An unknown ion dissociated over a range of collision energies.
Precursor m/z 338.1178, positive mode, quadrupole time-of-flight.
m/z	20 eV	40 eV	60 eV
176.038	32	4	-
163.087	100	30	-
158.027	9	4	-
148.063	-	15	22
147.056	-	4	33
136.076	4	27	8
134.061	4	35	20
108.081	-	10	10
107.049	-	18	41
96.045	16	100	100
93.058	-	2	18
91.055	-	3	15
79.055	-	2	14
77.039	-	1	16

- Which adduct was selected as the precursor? [M+H]+
- Which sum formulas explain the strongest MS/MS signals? 163.087 C9H11N2O+; 148.063 C8H8N2O+; 147.056 C8H7N2O+; 107.049 C7H7O+; 91.055 C7H7+; 79.055 C6H7+; 77.039 C6H5+
- Deduce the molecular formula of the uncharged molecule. C15H19N3O4S
- Write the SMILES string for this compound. COc1cc(C)ccc1-c1noc(CC2CNCCS2(=O)=O)n1
- Library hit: 2-{[3-(2-methoxy-4-methylphenyl)-1,2,4-oxadiazol-5-yl]methyl}-1lambda6-thiomorpholine-1,1-dione
